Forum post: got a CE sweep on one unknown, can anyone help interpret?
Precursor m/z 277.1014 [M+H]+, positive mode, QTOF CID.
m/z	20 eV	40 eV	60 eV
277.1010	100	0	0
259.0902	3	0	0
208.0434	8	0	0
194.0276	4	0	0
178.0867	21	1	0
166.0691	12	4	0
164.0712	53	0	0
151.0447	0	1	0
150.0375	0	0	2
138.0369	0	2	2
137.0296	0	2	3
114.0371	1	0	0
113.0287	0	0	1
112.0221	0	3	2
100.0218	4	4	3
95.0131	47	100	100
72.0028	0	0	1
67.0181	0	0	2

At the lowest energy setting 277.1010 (C14H17N2O2S+) is the base peak; at the highest, 95.0131 (C5H3O2+) is.
Peak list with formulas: 178.0867 C10H12NO2+, 166.0691 C9H12NS+, 164.0712 C9H10NO2+, 95.0131 C5H3O2+. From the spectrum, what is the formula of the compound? C14H16N2O2S. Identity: 1-(furan-3-carbonyl)-2-(4-methyl-1,3-thiazol-2-yl)piperidine. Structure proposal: Cc1csc(C2CCCCN2C(=O)c2ccoc2)n1.
